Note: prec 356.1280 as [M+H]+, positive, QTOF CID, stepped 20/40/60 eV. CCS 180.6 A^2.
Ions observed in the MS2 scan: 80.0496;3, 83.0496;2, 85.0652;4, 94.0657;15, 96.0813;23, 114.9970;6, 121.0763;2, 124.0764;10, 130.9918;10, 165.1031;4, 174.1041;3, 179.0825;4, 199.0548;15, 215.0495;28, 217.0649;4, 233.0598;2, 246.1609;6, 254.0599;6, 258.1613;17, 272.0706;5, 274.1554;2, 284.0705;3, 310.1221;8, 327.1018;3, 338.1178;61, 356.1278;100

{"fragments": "338.1178 C15H20N3O4S+; 215.0495 C8H11N2O3S+; 96.0813 C6H10N+", "neutral_losses": "H2O (water) to 338.1178", "formula": "C15H21N3O5S", "groups": "carboxylic acid, sulfonamide, pyrrolidine, pyrazole", "smiles": "CC1C2CN(S(=O)(=O)c3cnn(C4CCOCC4)c3)C1(C(=O)O)C2"}
